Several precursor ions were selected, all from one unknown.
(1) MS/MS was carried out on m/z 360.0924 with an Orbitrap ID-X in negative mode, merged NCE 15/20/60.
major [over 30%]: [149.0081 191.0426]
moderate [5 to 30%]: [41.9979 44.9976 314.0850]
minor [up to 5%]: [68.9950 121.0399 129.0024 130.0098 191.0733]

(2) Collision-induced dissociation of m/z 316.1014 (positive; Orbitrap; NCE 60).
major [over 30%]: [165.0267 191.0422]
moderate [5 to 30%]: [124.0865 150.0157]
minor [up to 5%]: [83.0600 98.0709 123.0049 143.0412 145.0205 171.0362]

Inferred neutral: 315.0942 from 360.0924 as [M+HCOO]-; 315.0941 from 316.1014 as [M+H]+
Q: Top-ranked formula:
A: C12H12F3N5O2
Q: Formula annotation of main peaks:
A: from the [M+HCOO]- precursor, 41.9979 CNO-
Q: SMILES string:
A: CC(C(=O)Nc1cnn(C)c1)n1nc(C(F)(F)F)ccc1=O
